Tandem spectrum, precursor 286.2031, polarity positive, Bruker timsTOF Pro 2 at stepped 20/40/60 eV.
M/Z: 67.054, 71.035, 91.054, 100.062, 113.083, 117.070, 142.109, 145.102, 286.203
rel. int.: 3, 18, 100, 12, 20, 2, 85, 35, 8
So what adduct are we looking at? [M+H]+. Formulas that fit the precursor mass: C16H23N5 (+1.7 ppm), C15H28ClN3 (-4.7 ppm), C15H27NO4 (+6.4 ppm); 5 CHNOPSFCl formulas within 10 ppm. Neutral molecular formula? C16H23N5. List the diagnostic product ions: 91.054 = benzyl/tropylium. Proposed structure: CCCn1nnnc1CNC(c1ccccc1)C1CCC1. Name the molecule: [cyclobutyl(phenyl)methyl][(1-propyl-1H-1,2,3,4-tetrazol-5-yl)methyl]amine.
